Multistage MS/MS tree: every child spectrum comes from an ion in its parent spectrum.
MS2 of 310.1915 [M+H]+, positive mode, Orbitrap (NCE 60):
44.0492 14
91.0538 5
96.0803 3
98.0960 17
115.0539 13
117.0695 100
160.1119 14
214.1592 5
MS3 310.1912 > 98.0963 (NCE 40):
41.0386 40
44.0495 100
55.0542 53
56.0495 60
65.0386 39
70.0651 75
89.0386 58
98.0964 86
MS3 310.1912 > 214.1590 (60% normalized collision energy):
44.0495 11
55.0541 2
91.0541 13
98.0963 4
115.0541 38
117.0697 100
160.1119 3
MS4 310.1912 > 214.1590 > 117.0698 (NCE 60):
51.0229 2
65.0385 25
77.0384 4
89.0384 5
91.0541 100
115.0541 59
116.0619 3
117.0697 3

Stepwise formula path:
C19H24N3O+ -(C13H12N2O)-> C6H12N+
C19H24N3O+ -(C4H4N2O)-> C15H20N+ -(C6H11N)-> C9H9+
- Assigned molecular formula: C19H23N3O
- Predicted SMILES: c1cnc(OCC2CCCN(C3Cc4ccccc4C3)C2)nc1
